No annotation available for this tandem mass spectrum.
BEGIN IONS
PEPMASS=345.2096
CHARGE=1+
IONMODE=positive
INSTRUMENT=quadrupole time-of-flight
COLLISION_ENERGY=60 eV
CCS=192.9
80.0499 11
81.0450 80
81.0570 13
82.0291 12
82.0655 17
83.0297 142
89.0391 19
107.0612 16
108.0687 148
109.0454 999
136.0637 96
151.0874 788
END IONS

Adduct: [M+H]+
Neutral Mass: 344.2012
Precursor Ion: C19H26FN4O+
Formula: C19H25FN4O
Groups: amide; tertiary amine; benzene ring; piperazine; pyrazole; aryl fluoride
Smiles: CC(C)c1cc(C(=O)N2CCN(Cc3ccccc3F)CC2)n(C)n1
